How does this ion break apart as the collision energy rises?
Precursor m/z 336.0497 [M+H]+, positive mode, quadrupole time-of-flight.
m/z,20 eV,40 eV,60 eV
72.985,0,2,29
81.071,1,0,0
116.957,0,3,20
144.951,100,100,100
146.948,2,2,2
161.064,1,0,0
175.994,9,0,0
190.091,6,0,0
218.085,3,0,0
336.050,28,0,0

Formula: C13H18ClNO3S2
Smiles: CN(C(=O)c1ccc(Cl)s1)C1CCCCC1S(C)(=O)=O
